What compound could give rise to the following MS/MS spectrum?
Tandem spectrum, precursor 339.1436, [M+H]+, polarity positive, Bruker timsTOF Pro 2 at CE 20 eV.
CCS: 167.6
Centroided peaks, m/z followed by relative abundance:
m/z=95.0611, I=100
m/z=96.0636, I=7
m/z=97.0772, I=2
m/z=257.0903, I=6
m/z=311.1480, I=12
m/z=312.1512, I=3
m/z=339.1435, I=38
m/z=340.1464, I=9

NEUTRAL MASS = 338.1354
NEUTRAL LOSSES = CO (carbon monoxide) to 311.1480
FORMULA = C16H17F3N4O
RDBE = 9
SMILES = C1CNC(=O)C(c2ccccc2C(F)(F)F)N1Cc1nccn1C
